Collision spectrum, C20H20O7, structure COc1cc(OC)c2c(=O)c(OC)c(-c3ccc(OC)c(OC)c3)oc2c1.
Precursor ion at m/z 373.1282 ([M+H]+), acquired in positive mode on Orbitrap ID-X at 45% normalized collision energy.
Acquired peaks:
tall [over 30%] at m/z 312.0993 [C18H16O5+]; 357.0966 [C19H17O7+].
medium [5 to 30%] at m/z 297.0762 [C17H13O5+]; 315.0865 [C17H15O6+]; 325.0708 [C18H13O6+]; 327.0864 [C18H15O6+]; 329.1020 [C18H17O6+]; 339.0862 [C19H15O6+]; 340.0939 [C19H16O6+]; 343.0811 [C18H15O7+]; 358.1043 [C19H18O7+]; 373.1281 [C20H21O7+].
short [up to 5%] at m/z 241.0860; 269.0810; 281.0811 [C17H13O4+]; 328.0947 [C18H16O6+].
